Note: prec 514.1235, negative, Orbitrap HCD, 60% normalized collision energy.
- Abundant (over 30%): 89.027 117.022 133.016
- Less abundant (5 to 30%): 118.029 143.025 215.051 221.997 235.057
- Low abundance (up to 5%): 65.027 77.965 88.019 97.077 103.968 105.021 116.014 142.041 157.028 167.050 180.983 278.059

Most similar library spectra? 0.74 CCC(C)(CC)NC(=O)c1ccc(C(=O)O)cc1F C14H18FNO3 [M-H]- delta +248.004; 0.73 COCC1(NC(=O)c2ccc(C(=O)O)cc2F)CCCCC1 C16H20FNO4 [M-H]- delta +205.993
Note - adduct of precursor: [M-H]-
Mass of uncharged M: 515.1326
Identify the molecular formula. C25H23F2N3O5S
What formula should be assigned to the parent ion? C25H22F2N3O5S-
MS2 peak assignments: 118.029 C7H4NO-, 117.022 C7H3NO-, 97.077 C5H9N2-, 89.027 C6H3N-, 77.965 NO2S-
Annotation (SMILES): c1c(Oc2ccc(C#N)cc2S(=O)(=O)NC(=O)NC(C)(C)C)cccc1-c1ccc(OC(F)F)cc1
